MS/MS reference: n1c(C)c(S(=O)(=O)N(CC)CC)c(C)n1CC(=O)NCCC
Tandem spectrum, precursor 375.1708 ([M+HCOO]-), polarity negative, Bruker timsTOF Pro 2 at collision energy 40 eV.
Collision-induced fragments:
major, above 30% of base peak	172.031; 173.039
moderate, 5-30%	108.069; 109.076; 216.081; 244.112
minor, below 5%	107.062
Collision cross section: 188.1
